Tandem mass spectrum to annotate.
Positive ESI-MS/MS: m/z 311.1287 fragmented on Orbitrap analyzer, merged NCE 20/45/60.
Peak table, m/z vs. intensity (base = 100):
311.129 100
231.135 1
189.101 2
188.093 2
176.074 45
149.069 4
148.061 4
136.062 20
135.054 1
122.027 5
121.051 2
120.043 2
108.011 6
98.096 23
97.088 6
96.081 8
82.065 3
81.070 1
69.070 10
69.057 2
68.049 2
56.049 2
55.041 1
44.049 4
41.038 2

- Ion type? [M+H]+
- What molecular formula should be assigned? C12H18N6O2S
- Which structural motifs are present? aniline nitrogen, sulfonamide, piperidine, pyrazole, pyrimidine
- Common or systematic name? N-[(1-methanesulfonylpiperidin-4-yl)methyl]-1H-pyrazolo[3,4-d]pyrimidin-4-amine
- Top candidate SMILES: CS(=O)(=O)N1CCC(CNc2ncnc3[nH]ncc23)CC1
